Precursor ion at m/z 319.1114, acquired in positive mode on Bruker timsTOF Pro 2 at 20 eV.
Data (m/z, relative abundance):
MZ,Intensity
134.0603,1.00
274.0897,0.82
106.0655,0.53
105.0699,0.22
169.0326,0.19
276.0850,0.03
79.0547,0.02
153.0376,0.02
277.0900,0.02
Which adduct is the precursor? [M+H]+. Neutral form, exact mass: 318.1038. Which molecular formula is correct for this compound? C16H18N2O3S. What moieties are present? amide; sulfonamide; benzene ring. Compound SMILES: Cc1ccc(C)c(S(=O)(=O)NC(C(N)=O)c2ccccc2)c1. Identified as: 2-(2,5-dimethylbenzenesulfonamido)-2-phenylacetamide.
